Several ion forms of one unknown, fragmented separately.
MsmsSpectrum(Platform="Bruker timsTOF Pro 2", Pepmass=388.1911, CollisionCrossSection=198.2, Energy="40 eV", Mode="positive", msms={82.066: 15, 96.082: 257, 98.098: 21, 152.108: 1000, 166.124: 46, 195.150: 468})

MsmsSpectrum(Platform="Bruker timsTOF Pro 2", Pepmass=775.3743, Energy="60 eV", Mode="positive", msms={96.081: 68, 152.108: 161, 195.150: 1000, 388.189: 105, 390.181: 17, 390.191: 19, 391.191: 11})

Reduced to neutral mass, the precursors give 387.1838 from 388.1911 as [M+H]+, 387.1835 from 775.3743 as [2M+H]+.
{"formula": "C20H26ClN5O", "fragments": "from the [M+H]+ precursor, 195.150 C11H19N2O+; 166.124 C10H16NO+; 152.108 C9H14NO+; 96.082 C6H10N+", "smiles": "Cn1c(CN2CCC(N3CCCCC3=O)CC2)nnc1-c1ccc(Cl)cc1", "name": "1'-{[5-(4-chlorophenyl)-4-methyl-4H-1,2,4-triazol-3-yl]methyl}-[1,4'-bipiperidin]-2-one"}
